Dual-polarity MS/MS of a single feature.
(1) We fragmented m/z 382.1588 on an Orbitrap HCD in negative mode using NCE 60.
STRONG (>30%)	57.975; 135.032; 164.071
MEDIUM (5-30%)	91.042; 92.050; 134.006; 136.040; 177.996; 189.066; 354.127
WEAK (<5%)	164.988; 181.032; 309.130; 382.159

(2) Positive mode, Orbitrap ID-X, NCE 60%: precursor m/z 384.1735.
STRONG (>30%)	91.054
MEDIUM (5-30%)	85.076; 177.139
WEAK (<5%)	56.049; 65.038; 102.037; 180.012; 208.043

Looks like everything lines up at 383.1661 from 382.1588 as [M-H]-, 383.1662 from 384.1735 as [M+H]+ neutral.
FORMULA: C21H25N3O2S
FRAGMENTS: from the [M+H]+ precursor, 177.139 C11H17N2+; 91.054 C7H7+; 85.076 C4H9N2+; 56.049 C3H6N+
SMILES: CCOC(=O)c1ccc(NC(=S)N2CCN(Cc3ccccc3)CC2)cc1
